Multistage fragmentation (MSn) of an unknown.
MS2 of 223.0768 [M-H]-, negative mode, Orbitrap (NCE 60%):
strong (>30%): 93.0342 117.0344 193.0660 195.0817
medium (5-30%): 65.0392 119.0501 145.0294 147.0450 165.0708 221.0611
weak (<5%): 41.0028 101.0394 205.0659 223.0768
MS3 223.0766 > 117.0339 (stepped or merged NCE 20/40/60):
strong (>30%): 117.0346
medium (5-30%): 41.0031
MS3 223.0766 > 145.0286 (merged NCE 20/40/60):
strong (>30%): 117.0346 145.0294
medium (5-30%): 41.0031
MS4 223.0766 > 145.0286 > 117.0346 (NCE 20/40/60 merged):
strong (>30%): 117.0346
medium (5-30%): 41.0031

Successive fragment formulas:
C15H11O2- -(C7H6O)-> C8H5O-
C15H11O2- -(C6H6)-> C9H5O2- -(CO)-> C8H5O-
1. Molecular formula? C15H12O2
2. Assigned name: 2-Hydroxychalcone
3. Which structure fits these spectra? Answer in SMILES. O=C(C=Cc1ccccc1O)c1ccccc1
